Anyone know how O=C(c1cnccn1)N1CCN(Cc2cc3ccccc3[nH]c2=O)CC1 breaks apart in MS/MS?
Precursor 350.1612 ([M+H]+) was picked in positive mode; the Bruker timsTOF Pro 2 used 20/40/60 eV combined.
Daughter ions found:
158.0609, int 100 | 130.0658, int 49 | 350.1626, int 38 | 103.0545, int 8 | 128.0496, int 6 | 115.0550, int 5 | 77.0386, int 2
Ion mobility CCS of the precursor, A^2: 188.0
